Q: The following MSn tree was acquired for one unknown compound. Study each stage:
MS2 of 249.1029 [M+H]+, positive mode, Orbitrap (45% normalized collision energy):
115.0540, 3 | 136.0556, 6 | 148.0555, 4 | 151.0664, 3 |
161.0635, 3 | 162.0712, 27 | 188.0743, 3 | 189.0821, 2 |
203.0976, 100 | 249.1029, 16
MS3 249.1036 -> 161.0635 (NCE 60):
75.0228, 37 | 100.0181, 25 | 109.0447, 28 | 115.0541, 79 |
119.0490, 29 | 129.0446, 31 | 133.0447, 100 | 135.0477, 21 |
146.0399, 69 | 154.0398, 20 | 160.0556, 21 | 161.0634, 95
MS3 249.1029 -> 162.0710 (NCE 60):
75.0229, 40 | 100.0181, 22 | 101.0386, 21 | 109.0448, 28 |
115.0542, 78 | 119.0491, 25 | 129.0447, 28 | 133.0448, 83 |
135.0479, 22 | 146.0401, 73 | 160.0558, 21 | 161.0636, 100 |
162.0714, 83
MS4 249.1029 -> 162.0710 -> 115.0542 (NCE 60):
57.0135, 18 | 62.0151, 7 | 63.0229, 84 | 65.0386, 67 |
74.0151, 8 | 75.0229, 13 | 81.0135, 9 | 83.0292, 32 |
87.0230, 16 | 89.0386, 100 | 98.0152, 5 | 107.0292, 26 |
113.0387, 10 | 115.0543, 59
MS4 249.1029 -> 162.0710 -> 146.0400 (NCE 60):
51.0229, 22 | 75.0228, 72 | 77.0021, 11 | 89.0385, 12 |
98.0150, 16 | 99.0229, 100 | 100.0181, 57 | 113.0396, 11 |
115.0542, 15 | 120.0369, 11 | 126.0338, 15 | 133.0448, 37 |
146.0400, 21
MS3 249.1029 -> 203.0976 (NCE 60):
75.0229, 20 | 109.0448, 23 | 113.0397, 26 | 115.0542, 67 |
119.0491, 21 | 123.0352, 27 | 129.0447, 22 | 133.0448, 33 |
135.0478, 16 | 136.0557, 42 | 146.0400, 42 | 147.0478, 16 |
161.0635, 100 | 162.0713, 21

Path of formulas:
C13H14FN2O2+ -(CH2O2)-> C12H12FN2+
{"formula": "C13H13FN2O2", "smiles": "Cc1nn(-c2ccc(F)cc2)c(C)c1CC(=O)O"}
